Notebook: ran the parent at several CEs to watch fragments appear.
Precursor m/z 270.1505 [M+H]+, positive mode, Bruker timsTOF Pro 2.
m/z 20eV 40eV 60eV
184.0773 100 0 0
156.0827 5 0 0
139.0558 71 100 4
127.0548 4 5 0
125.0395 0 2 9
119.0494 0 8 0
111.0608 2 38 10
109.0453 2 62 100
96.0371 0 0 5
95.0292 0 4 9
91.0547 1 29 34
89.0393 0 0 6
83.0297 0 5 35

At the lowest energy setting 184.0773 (C9H11FNO2+) is the base peak; at the highest, 109.0453 (C7H6F+) is.
What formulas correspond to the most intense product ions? 184.0773 C9H11FNO2+, 139.0558 C8H8FO+, 111.0608 C7H8F+, 109.0453 C7H6F+, 91.0547 C7H7+, 83.0297 C5H4F+. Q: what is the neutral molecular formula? C14H20FNO3. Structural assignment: Fc1ccc(C)cc1OCC(=O)NC(C)(CC)CO. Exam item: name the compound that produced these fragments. 2-(2-fluoro-5-methylphenoxy)-N-(1-hydroxy-2-methylbutan-2-yl)acetamide.
